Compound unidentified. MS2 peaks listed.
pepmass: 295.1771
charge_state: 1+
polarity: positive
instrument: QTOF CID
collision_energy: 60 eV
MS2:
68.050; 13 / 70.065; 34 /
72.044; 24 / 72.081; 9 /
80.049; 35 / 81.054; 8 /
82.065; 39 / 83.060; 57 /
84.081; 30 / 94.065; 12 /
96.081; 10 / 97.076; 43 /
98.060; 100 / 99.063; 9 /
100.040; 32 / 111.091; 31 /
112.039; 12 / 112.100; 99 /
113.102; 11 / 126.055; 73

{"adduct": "[M+H]+", "formula": "C14H22N4O3", "smiles": "Cc1nc(CN2CCCN(C3CC(C)OC3=O)CC2)no1", "name": "5-methyl-3-{4-[(5-methyl-1,2,4-oxadiazol-3-yl)methyl]-1,4-diazepan-1-yl}oxolan-2-one"}
